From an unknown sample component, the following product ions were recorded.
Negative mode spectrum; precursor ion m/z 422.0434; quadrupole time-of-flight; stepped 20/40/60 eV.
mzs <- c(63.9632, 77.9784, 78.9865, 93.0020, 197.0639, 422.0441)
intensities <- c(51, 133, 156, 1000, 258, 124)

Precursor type [M-H]-; M(neutral) = 422.0434 + 1.0073 = 423.0507 Da.
Allowing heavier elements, C19H22BrNO3S fits at +0.7 ppm (RDBE 9).
Explained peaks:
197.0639 C10H13O2S-, loss of C9H8BrNO
93.0020 C2H5O2S-, loss of C17H16BrNO
78.9865 CH3O2S-, loss of C18H18BrNO
77.9784 CH2O2S-, loss of C18H19BrNO
63.9632 O2S-, loss of C19H21BrNO
Substructures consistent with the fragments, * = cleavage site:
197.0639 *CS(=O)(=O)CCCc1ccccc1
Verdict: CC(NC(=O)CS(=O)(=O)CCCc1ccccc1)c1cccc(Br)c1 (formula C19H22BrNO3S).
